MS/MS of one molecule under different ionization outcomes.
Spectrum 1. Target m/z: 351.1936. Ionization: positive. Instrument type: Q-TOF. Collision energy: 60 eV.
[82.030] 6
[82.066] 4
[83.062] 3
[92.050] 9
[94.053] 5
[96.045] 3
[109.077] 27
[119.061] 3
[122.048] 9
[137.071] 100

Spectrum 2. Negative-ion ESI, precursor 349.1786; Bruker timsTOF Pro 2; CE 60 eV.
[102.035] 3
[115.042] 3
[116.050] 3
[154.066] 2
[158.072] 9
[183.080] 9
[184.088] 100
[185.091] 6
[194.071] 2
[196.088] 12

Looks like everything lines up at 350.1863 from 351.1936 as [M+H]+, 350.1859 from 349.1786 as [M-H]- neutral.
Q: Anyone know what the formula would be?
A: C19H22N6O
Q: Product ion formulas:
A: from the [M+H]+ precursor, 137.071 C7H9N2O+, 109.077 C6H9N2+, 94.053 C5H6N2+, 92.050 C6H6N+, 82.030 C4H4NO+
Q: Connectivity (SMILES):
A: CCc1nn(C)cc1C(=O)N1CCCC1c1nc(-c2ccccc2)n[nH]1
